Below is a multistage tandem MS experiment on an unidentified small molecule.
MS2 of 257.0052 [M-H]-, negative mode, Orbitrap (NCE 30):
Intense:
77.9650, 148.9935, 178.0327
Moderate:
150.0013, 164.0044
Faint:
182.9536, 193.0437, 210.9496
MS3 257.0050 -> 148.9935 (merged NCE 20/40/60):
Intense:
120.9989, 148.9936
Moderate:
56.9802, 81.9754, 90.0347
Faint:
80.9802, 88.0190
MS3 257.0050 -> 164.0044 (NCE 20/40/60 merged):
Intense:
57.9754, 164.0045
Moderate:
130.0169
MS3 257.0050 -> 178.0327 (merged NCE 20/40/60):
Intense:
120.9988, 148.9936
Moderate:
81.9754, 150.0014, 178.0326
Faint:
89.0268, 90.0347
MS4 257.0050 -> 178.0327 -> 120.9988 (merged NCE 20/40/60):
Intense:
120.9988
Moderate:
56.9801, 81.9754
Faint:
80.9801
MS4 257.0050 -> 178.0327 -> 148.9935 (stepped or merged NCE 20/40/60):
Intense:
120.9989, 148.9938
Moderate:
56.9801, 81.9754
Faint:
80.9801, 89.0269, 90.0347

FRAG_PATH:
C9H9N2O3S2- -(C2H6NO2S)-> C7H3NOS-
C9H9N2O3S2- -(HNO2S)-> C9H8NOS- -(C3H5O)-> C6H3NS-
C9H9N2O3S2- -(HNO2S)-> C9H8NOS- -(C2H5)-> C7H3NOS-
{"formula": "C9H10N2O3S2", "class": "Organoheterocyclic compounds > Benzothiazoles", "smiles": "s1c(S(N)(=O)=O)nc2ccc(OCC)cc12", "name": "ethoxzolamide"}
